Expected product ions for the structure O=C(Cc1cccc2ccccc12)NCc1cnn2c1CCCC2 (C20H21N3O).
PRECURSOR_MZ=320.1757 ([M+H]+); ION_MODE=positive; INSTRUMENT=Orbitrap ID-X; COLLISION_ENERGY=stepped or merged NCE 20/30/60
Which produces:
mz,rel. int.,Annotation
81.0444,3,C4H5N2+
107.0600,24,C6H7N2+
123.0913,19,C7H11N2+
135.0913,100,C8H11N2+
141.0696,9,C11H9+
320.1758,55,C20H22N3O+
